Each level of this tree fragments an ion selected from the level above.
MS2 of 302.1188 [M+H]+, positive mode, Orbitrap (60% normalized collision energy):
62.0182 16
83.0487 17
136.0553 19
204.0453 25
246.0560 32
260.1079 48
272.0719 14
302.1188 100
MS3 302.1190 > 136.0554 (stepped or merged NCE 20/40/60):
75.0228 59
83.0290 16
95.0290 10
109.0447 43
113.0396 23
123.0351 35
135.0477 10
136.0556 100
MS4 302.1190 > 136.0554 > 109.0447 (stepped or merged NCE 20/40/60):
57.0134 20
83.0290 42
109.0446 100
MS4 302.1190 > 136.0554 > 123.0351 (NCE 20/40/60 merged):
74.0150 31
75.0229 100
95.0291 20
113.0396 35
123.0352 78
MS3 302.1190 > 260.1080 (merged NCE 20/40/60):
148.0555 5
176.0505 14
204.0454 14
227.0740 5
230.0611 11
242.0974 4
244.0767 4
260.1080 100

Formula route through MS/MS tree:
C17H17FNO3+ -(C2H2O)-> C15H15FNO2+
Q: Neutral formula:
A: C17H16FNO3
Q: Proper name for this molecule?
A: 1-(4-fluorophenyl)-4-hydroxy-7,7-dimethyl-7,8-dihydro-2,5(1H,6H)-quinolinedione
Q: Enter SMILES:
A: C1C(=O)c2c(O)cc(=O)n(-c3ccc(F)cc3)c2CC1(C)C
